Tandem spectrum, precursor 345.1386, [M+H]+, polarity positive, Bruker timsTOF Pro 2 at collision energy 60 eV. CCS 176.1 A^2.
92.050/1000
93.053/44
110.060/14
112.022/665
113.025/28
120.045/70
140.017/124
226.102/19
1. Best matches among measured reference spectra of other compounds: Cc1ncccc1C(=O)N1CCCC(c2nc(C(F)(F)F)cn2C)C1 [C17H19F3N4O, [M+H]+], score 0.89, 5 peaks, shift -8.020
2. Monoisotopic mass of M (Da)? 344.1307
3. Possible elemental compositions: C17H20N4O2S (+1.8 ppm), C14H18F2N4O4 (+5.0 ppm), C16H25Cl2F3 (+8.1 ppm); 72 CHNOPSFCl formulas within 10 ppm
4. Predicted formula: C17H20N4O2S
5. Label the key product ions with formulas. 140.017 C6H6NOS+, 120.045 C7H6NO+, 112.022 C5H6NS+, 92.050 C6H6N+
6. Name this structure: 1-[4-(2-ethyl-1,3-thiazole-5-carbonyl)piperazin-1-yl]-2-(pyridin-2-yl)ethan-1-one
7. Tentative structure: CCc1ncc(C(=O)N2CCN(C(=O)Cc3ccccn3)CC2)s1
